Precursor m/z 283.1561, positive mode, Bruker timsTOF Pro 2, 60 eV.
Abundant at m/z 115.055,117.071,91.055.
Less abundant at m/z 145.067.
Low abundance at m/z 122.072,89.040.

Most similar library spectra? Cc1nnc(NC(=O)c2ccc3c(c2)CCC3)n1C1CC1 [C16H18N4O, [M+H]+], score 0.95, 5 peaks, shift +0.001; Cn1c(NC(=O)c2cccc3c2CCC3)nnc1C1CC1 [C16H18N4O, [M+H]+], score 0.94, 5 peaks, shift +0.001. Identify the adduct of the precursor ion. [M+H]+. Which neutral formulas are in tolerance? C16H18N4O (+2.7 ppm), C15H23ClN2O (-3.8 ppm), C15H22O5 (+7.4 ppm); 19 CHNOPSFCl formulas within 10 ppm. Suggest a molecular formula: C16H18N4O. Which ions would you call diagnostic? 91.055 = benzyl/tropylium. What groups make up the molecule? amide, benzene ring, pyrimidine. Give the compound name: N-[1-(4-aminopyrimidin-2-yl)ethyl]-2,3-dihydro-1H-indene-5-carboxamide. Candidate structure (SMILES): CC(NC(=O)c1ccc2c(c1)CCC2)c1nccc(N)n1.
